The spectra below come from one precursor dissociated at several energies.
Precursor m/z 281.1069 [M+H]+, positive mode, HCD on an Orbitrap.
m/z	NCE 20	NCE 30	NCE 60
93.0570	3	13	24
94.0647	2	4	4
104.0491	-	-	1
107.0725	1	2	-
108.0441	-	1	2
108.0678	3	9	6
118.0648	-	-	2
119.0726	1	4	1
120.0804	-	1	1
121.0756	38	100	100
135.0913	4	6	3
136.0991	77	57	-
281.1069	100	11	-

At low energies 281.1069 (C12H17N4O2S+) dominates the spectrum; 121.0756 (C7H9N2+) does so at high energies.
{"formula": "C12H16N4O2S", "smiles": "CCN(c1cccnc1C)S(=O)(=O)c1ccnn1C"}
